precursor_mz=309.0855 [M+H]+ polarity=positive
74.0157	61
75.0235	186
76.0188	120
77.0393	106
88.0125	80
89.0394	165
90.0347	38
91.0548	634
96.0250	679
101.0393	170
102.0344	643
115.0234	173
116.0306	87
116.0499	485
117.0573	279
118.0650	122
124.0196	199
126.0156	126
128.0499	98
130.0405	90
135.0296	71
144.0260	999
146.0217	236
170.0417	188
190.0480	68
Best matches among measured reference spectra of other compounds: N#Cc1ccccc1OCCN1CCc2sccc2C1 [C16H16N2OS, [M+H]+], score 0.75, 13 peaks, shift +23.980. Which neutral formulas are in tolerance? C11H21N2O2PS2 (+0.1 ppm), C15H11F3N2O2 (+3.1 ppm), C14H22Cl2OS (+4.5 ppm); 65 CHNOPSFCl formulas within 10 ppm. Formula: C15H11F3N2O2. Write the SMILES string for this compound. N#Cc1cccc(OCCn2cccc(C(F)(F)F)c2=O)c1. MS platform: Bruker timsTOF Pro 2. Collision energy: 60 eV. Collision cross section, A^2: 167.2.
